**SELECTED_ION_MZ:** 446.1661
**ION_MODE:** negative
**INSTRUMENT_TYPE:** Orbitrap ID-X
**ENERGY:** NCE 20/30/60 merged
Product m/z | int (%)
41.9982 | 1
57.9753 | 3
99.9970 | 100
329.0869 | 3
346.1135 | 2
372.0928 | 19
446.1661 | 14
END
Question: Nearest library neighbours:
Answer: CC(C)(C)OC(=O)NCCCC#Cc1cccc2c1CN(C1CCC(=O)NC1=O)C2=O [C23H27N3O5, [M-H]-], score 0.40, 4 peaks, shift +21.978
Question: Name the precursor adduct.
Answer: [M-H]-
Question: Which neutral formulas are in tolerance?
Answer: C18H30ClF4N3OS (-0.1 ppm), C16H26F5N5O2S (+1.4 ppm), C21H26FN5O3S (-1.5 ppm), C20H33NO6S2 (-3.5 ppm); 90 CHNOPSFCl formulas within 5 ppm
Question: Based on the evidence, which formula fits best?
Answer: C21H26FN5O3S
Question: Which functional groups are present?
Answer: tertiary amine, carbamate, benzene ring, piperidine, thiazole, aryl fluoride
Question: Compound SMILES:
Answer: CC(C)(C)OC(=O)NC1CCN(C(c2cccc(F)c2)c2sc3ncnn3c2O)CC1
